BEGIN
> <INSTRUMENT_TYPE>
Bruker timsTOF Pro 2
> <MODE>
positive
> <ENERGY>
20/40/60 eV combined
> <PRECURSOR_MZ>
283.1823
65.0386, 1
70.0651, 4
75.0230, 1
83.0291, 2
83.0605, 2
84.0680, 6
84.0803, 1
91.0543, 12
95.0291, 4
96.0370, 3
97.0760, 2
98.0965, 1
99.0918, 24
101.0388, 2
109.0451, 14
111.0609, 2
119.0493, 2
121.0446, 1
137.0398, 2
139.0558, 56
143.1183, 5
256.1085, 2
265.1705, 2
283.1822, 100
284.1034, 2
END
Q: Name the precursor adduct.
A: [M+H]+
Q: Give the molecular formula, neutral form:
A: C15H23FN2O2
Q: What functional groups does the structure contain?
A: alcohol, tertiary amine, benzene ring, piperazine, aryl fluoride
Q: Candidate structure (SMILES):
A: CC(O)CN1CCN(Cc2cc(CO)ccc2F)CC1
